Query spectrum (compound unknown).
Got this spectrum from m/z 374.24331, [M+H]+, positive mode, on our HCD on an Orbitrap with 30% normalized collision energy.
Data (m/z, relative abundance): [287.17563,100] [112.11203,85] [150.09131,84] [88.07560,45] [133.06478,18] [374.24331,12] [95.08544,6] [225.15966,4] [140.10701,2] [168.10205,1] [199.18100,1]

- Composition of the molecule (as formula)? C21H31N3O3
- What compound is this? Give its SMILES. O=C(NCC1(N2CCOCC2)CCCCC1)NC1COc2ccccc2C1
